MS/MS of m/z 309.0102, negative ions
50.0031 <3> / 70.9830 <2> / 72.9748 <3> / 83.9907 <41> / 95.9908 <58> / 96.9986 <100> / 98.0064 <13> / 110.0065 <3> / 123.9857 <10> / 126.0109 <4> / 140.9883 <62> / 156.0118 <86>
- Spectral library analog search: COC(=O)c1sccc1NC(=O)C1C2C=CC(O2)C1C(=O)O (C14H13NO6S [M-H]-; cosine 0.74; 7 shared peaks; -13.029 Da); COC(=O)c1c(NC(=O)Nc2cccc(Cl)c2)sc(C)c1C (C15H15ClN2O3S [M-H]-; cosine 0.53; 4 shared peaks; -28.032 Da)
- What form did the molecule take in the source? [M-H]-
- neutral_monoisotopic_mass: 310.0179
- Formula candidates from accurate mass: C16H7ClF4 (+0.8 ppm), C13H11ClN2O3S (-1.3 ppm), C8H12Cl2N6OS (+1.4 ppm); 49 CHNOPSFCl formulas within 5 ppm
- Best-fit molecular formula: C13H11ClN2O3S
- Interpreted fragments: 156.0118 C6H6NO2S-; 96.9986 C4H3NS-; 95.9908 C4H2NS-
- Any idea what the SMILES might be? COC(=O)c1sccc1NC(=O)Nc1ccc(Cl)cc1
- Which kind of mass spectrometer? Orbitrap ID-X
- Energy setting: NCE 60%
